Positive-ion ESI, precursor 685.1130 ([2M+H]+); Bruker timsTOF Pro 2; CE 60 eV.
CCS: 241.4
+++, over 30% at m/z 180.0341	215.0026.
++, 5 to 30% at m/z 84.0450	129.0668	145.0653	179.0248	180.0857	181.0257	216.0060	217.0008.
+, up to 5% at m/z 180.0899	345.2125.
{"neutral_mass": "342.0538", "formula": "C15H16Cl2N2O3", "smiles": "O=C1CCC(C(=O)NC2CCCOc3c2ccc(Cl)c3Cl)N1"}
